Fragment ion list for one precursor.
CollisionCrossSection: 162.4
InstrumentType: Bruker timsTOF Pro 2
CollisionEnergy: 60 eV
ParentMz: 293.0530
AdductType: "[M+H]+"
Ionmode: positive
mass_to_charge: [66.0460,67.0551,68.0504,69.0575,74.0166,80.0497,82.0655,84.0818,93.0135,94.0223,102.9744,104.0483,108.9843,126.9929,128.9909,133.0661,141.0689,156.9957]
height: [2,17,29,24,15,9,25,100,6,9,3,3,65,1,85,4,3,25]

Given [M+H]+, one obtains M = 293.0530 - 1.0073 = 292.0457 Da.
Elemental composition C11H14ClFN2O2S (+3.0 ppm, RDBE 5), picked from 68 formulas within 10 ppm.
Main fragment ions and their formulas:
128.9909 C6H3ClF+, loss of C5H12N2O2S
108.9843 C6H2Cl+, loss of C5H13FN2O2S
84.0818 C5H10N+, loss of C6H5ClFNO2S
82.0655 C5H8N+, loss of C6H7ClFNO2S
69.0575 C4H7N+, loss of C7H8ClFNO2S
68.0504 C4H6N+, loss of C7H9ClFNO2S
67.0551 C5H7+, loss of C6H8ClFN2O2S
Substructure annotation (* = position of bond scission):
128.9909 *c1cc(F)ccc1Cl
108.9843 *c1ccc(Cl)c(*)c1
84.0818 *C(CN)C1CC1
82.0655 *C(CN)C1CC1
The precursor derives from N-(2-amino-1-cyclopropylethyl)-2-chloro-5-fluorobenzene-1-sulfonamide (C11H14ClFN2O2S), SMILES NCC(NS(=O)(=O)c1cc(F)ccc1Cl)C1CC1.
